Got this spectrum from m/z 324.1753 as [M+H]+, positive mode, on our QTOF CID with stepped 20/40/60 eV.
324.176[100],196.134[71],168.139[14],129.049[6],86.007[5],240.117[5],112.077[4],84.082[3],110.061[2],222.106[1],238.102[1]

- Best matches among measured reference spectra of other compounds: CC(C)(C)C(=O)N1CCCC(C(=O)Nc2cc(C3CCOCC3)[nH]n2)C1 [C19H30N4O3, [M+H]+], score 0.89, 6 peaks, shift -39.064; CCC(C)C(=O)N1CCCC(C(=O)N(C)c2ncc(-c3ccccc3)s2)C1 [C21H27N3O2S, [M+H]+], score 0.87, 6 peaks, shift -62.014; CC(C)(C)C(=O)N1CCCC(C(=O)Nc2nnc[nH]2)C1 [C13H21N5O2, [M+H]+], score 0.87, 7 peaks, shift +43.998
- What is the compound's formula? C16H25N3O2S
- Can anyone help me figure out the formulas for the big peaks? 240.117 C11H18N3OS+, 196.134 C11H18NO2+, 168.139 C10H18NO+, 129.049 C5H9N2S+, 86.007 C3H4NS+
- Best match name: 1-(2,2-dimethylpropanoyl)-N-methyl-N-[(1,3-thiazol-2-yl)methyl]piperidine-3-carboxamide
- Output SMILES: CN(Cc1nccs1)C(=O)C1CCCN(C(=O)C(C)(C)C)C1
